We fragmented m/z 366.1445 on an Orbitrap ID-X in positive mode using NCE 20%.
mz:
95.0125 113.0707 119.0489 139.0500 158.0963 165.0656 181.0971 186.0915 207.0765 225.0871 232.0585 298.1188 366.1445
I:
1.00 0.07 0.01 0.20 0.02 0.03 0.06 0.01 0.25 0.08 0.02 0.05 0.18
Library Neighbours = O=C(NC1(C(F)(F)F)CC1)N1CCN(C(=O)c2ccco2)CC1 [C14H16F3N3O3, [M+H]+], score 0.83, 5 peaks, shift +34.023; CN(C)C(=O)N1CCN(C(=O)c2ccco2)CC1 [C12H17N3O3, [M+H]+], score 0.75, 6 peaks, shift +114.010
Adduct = [M+H]+
Candidate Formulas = C17H23ClF3NO2 (+0.8 ppm), C8H19F4N9OS (+0.8 ppm), C20H19N3O4 (-0.9 ppm), C17H20FN3O5 (-4.0 ppm); 40 CHNOPSFCl formulas within 5 ppm
Formula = C20H19N3O4
Fragments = 298.1188 C16H16N3O3+; 207.0765 C10H11N2O3+; 181.0971 C9H13N2O2+; 165.0656 C8H9N2O2+; 139.0500 C6H7N2O2+; 113.0707 C5H9N2O+; 95.0125 C5H3O2+
Name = 1-(2-furoyl)-4-{[5-(4-methylphenyl)-3-isoxazolyl]carbonyl}piperazine
Smiles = Cc1ccc(-c2cc(C(=O)N3CCN(C(=O)c4ccco4)CC3)no2)cc1
